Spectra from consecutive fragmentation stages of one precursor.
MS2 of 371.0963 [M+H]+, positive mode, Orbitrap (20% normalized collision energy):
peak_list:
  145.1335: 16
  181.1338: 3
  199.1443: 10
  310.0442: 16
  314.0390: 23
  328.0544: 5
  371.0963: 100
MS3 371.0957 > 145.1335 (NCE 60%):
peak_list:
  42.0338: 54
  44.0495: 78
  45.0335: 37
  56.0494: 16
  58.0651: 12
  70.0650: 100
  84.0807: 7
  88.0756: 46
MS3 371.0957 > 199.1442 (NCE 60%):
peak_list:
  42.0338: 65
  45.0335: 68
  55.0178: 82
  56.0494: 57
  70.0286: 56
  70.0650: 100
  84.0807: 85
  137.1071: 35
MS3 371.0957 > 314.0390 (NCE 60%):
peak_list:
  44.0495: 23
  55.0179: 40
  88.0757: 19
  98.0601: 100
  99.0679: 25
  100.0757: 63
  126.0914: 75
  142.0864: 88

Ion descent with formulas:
C16H24BrN2O3+ -(C9H7BrO2)-> C7H17N2O+
C16H24BrN2O3+ -(C6H5BrO)-> C10H19N2O2+
C16H24BrN2O3+ -(C3H7N)-> C13H17BrNO3+
Q: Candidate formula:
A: C16H23BrN2O3
Q: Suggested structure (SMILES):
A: CC1CN(C(=O)CCOc2ccccc2Br)CCN1CCO
